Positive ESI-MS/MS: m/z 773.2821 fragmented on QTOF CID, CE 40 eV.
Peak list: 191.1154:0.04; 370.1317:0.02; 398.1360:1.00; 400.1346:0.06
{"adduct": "[2M+Na]+", "formula": "C18H22ClN5O2", "groups": "amide; benzene ring; piperidine; aryl chloride", "smiles": "C1CCC(CC(=O)NCC)N(C(=O)c2cn(-c3cccc(Cl)c3)nn2)C1"}
